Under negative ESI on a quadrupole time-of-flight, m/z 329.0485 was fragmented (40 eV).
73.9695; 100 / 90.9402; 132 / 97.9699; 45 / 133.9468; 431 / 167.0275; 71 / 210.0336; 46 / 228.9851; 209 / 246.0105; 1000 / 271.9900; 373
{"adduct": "[M-H]-", "formula": "C12H15ClN4O3S", "fragments": "271.9900 C9H7ClN3O3S-; 246.0105 C8H9ClN3O2S-; 228.9851 C8H6ClN2O2S-; 210.0336 C8H8N3O2S-; 133.9468 C3HClNOS-; 97.9699 C3NOS-", "rdbe": "7", "name": "1-[1-(4-chloro-3-hydroxy-1,2-thiazole-5-carbonyl)pyrrolidin-3-yl]-3-cyclopropylurea", "smiles": "C(=O)(c1snc(O)c1Cl)N1CCC(NC(=O)NC2CC2)C1"}
